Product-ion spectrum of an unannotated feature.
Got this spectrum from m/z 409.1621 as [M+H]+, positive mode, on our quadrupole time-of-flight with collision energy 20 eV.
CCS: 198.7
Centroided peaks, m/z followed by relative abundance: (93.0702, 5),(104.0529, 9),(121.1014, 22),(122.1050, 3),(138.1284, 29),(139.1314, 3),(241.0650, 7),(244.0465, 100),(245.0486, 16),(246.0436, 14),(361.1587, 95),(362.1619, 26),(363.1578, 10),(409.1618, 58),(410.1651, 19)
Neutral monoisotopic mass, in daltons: 408.1541. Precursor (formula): C20H29N2O3S2+. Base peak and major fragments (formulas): 363.1578 C19H27N2OS2+, 361.1587 C19H25N2O3S+, 244.0465 C10H14NO2S2+, 138.1284 C9H16N+, 121.1014 C9H13+, 104.0529 C4H10NS+, 93.0702 C7H9+. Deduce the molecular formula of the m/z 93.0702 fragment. C7H9+. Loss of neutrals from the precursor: CH4S (methanethiol) to 361.1587. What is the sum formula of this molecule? C20H28N2O3S2. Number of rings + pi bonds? 8. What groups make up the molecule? amide; sulfonamide; thioether; benzene ring. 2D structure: CSCCC(NS(=O)(=O)c1ccccc1)C(=O)NCC1CC2CC1C1CC21.
